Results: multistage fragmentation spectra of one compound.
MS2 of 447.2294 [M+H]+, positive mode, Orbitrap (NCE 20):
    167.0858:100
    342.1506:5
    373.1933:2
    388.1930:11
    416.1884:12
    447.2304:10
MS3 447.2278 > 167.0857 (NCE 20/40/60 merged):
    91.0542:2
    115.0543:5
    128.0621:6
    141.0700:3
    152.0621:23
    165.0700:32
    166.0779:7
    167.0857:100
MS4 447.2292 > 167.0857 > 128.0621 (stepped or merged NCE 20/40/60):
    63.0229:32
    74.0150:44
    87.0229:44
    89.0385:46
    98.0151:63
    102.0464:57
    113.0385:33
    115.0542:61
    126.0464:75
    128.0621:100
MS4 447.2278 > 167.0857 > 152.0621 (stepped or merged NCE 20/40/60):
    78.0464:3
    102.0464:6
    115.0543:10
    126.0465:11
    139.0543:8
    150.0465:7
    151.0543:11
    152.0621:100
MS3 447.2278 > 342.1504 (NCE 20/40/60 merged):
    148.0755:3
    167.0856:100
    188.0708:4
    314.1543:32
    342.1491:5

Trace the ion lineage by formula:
C27H31N2O4+ -(C14H20N2O4)-> C13H11+ -(C3H3)-> C10H8+
C27H31N2O4+ -(C14H20N2O4)-> C13H11+ -(CH3)-> C12H8+
C27H31N2O4+ -(C4H11NO2)-> C23H20NO2+
FORMULA: C27H30N2O4
SMILES: CCOC(=O)C12CCCC=C1N(Cc1ccc(-c3ccccc3)cc1)C(=O)C2CC(=O)NC
NAME: Fumarate hydratase-IN-1
